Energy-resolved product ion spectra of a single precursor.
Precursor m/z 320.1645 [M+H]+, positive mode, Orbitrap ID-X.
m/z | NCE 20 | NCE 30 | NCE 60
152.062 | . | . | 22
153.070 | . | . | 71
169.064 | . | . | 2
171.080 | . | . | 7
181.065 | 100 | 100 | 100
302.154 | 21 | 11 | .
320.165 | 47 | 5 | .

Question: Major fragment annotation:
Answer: 302.154 C21H20NO+, 181.065 C13H9O+, 153.070 C12H9+, 152.062 C12H8+
Question: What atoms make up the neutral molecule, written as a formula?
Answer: C21H21NO2
Question: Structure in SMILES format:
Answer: C1C2CC3C1CN(C(=O)c1ccc(-c4ccccc4)cc1)C3C2O
